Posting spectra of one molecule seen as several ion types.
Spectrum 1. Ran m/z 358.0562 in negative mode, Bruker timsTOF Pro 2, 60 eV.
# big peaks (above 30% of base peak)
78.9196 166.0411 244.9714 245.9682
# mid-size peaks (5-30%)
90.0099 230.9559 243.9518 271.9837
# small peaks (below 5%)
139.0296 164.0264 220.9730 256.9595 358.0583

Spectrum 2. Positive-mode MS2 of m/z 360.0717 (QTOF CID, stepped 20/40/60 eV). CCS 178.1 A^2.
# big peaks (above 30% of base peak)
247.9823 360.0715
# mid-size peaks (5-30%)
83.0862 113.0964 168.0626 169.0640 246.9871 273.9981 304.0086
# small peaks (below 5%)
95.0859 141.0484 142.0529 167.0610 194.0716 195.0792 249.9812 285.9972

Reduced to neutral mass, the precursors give 359.0635 from 358.0562 as [M-H]-, 359.0644 from 360.0717 as [M+H]+.
1. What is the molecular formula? C17H18BrN3O
2. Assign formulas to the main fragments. from the [M+H]+ precursor, 304.0086 C13H11BrN3O+; 273.9981 C12H9BrN3+; 247.9823 C10H7BrN3+; 246.9871 C11H8BrN2+; 113.0964 C7H13O+
3. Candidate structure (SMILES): CC1(C)CC(Nc2c(C#N)cnc3c(Br)cccc23)CCO1
